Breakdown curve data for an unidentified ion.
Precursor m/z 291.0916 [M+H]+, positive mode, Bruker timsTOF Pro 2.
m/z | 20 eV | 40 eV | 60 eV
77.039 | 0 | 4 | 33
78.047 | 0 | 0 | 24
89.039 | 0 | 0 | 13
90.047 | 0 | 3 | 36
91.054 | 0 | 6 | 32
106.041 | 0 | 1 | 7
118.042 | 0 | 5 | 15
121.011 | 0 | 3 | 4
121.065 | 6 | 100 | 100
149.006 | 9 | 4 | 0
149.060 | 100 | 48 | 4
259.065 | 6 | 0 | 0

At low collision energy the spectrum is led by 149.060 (C9H9O2+); at high energy, 121.065 (C8H9O+) takes over.
Identify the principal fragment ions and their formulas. 149.060 C9H9O2+; 121.065 C8H9O+; 91.054 C7H7+; 90.047 C7H6+; 89.039 C7H5+; 78.047 C6H6+; 77.039 C6H5+
Composition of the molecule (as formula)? C13H14N4O2S
Structure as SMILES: COC(=O)c1ccc(CSc2nnnn2C2CC2)cc1
Name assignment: methyl 4-{[(1-cyclopropyl-1H-1,2,3,4-tetrazol-5-yl)sulfanyl]methyl}benzoate
